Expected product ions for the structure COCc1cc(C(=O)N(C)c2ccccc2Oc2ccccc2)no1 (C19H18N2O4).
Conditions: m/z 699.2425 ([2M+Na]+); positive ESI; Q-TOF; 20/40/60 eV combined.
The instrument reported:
Moderate [5 to 30%]	226.0868 [C14H12NO2+], 201.0656 [C11H9N2O2+]
Intense [over 30%]	361.1159 [C19H18N2NaO4+]
